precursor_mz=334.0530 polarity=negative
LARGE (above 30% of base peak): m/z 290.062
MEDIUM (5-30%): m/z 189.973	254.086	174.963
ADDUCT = [M-H]-
NEUTRAL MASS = 335.0594
FORMULA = C13H18ClNO5S
FRAGMENTS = 290.062 C12H17ClNO3S-; 254.086 C12H16NO3S-; 189.973 C6H5ClNO2S-
SMILES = CC(C)C(C)(O)CNS(=O)(=O)c1ccc(C(=O)O)c(Cl)c1
INSTRUMENT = Bruker timsTOF Pro 2
COLLISION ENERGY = 20 eV
CCS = 177.1
